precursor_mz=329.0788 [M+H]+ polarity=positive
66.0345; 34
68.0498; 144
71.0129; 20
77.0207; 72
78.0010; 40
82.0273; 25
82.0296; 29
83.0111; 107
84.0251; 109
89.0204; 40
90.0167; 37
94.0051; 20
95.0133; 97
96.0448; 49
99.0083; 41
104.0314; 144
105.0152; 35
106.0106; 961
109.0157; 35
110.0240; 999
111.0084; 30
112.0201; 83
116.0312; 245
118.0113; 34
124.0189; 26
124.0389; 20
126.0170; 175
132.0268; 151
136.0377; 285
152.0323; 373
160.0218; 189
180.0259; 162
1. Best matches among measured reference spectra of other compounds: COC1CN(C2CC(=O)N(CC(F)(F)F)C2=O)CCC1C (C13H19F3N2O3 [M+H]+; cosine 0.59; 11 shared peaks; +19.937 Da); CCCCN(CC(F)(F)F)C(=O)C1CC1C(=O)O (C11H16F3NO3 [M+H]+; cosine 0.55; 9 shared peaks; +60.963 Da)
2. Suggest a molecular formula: C11H15F3N2O4S
3. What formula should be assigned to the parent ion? C11H16F3N2O4S+
4. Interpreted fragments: 152.0323 C5H5F3NO+; 136.0377 C5H5F3N+; 126.0170 C3H3F3NO+; 106.0106 C3H2F2NO+; 68.0498 C4H6N+
5. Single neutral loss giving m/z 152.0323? C6H11NO3S
6. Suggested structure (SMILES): CCCN(CC(F)(F)F)C(=O)c1ccc(S(=O)(=O)NC)o1
7. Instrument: Bruker timsTOF Pro 2
8. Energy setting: 60 eV
9. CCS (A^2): 168.6
